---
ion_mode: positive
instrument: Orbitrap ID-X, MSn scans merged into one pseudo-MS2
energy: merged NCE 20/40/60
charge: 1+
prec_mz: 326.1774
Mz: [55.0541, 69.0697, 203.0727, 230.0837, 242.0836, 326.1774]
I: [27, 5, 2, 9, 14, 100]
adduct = [M+H]+
formula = C18H20FN5
rdbe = 11
smiles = CC1CC(C)CN(c2ncnc3c2cnn3-c2ccc(F)cc2)C1
